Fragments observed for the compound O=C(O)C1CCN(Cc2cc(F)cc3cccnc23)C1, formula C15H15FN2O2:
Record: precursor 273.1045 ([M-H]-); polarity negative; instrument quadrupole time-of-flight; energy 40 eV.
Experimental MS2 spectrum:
229.1165/5; 207.0931/5; 181.0757/11; 180.0693/4; 167.0601/15; 160.0576/81; 146.0412/100; 126.0350/30; 98.0170/4
Ion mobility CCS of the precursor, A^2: 173.1
